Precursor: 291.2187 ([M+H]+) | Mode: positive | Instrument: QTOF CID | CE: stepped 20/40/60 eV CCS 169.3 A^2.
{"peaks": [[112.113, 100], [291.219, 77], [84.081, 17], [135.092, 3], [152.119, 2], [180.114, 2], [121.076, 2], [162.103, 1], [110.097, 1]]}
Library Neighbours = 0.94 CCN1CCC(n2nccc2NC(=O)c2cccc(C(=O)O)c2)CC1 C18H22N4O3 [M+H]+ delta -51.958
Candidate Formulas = C16H26N4O (+2.6 ppm), C14H31N2O2P (-3.1 ppm), C13H30N4OS (-9.0 ppm); 8 CHNOPSFCl formulas within 10 ppm
Formula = C16H26N4O
Smiles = CCN1CCCCC1C(=O)NCC1CCn2ccnc2C1
Name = 1-ethyl-N-({5H,6H,7H,8H-imidazo[1,2-a]pyridin-7-yl}methyl)piperidine-2-carboxamide
